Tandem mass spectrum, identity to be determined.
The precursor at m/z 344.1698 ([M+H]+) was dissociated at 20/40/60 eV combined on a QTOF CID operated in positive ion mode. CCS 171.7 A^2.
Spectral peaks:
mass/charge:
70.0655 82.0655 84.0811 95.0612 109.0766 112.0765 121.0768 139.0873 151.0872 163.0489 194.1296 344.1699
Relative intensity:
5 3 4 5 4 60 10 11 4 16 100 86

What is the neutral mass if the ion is [M+H]+? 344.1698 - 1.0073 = 343.1625 Da.
My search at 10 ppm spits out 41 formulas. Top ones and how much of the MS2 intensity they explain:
C15H20F3N5O +1.5 ppm, 100%
C12H21F4N5O2 -1.8 ppm, 100%
C11H22N9O2P -2.6 ppm, 100%
C17H21N5O3 -5.6 ppm, 100%
C12H21N7O5 +6.1 ppm, 100%
Equally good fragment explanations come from C15H20F3N5O and C17H21N5O3. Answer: C15H20F3N5O, with +1.5 ppm error and RDBE 7.
Formulas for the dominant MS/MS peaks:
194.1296 C10H16N3O+, loss of C5H5F3N2
163.0489 C6H6F3N2+, loss of C9H15N3O
139.0873 C7H11N2O+, loss of C8H10F3N3
112.0765 C6H10NO+, loss of C9H11F3N4
70.0655 C4H8N+, loss of C11H13F3N4O
Assign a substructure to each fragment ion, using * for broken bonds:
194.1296 *CN1CCOC(Cn2cc(C)cn2)C1
163.0489 *Cc1nccn1CC(F)(F)F
112.0765 *CC1CN(C*)CCO1
ID: Cc1cnn(CC2CN(Cc3nccn3CC(F)(F)F)CCO2)c1  FORMULA: C15H20F3N5O
